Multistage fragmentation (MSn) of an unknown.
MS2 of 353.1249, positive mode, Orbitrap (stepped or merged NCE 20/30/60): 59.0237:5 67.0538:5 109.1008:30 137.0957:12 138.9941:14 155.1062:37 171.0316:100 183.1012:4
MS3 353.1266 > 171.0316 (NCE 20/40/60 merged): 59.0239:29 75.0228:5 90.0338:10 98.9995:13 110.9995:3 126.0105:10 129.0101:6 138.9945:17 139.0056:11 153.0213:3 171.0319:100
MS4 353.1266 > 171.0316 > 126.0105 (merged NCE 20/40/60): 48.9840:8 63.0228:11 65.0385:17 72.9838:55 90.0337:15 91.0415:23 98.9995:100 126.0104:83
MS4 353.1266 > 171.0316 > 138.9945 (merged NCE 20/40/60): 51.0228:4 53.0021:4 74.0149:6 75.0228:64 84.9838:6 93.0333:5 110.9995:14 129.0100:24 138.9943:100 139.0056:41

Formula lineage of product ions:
C17H22ClN2O4+ -(C10H14O3)-> C7H8ClN2O+ -(CH3NO)-> C6H5ClN+
C17H22ClN2O4+ -(C10H14O3)-> C7H8ClN2O+ -(H4N2)-> C7H4ClO+
ADDUCT: [M+H]+
FORMULA: C17H21ClN2O4
SMILES: CC1(C(=O)O)CCC(C(=O)NNC(=O)c2ccccc2Cl)C1(C)C
